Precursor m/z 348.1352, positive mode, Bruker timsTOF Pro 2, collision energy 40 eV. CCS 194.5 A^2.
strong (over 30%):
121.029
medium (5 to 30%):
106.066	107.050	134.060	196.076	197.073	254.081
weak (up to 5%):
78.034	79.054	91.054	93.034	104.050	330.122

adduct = [M+H]+
formula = C20H17N3O3
name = 4-[(phenylcarbamoyl)methoxy]-N-(pyridin-2-yl)benzamide
smiles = c1cc(OCC(=O)Nc2ccccc2)ccc1C(=O)Nc1ccccn1
